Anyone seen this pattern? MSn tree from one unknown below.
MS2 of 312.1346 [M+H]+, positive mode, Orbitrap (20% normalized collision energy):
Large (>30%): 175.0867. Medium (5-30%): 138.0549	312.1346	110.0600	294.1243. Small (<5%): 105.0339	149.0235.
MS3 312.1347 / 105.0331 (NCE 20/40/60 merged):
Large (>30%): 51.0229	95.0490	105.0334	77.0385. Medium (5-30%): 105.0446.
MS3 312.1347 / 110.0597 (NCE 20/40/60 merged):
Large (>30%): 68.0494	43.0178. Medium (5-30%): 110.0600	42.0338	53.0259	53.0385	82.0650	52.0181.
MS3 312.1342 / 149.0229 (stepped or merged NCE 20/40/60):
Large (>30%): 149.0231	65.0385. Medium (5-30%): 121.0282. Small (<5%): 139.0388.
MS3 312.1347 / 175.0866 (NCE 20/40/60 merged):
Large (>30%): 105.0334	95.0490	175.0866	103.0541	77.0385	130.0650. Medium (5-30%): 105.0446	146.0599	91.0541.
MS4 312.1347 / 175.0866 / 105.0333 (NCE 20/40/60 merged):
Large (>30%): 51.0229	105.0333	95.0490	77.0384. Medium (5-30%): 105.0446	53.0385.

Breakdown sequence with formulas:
C17H18N3O3+, minus C11H10N2O2 gives C6H8NO+
C17H18N3O3+, minus C7H7NO2 gives C10H11N2O+
MolecularFormula: C17H17N3O3. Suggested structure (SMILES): Cc1noc(C)c1CC(=O)NCc1cc(-c2ccccc2)on1.
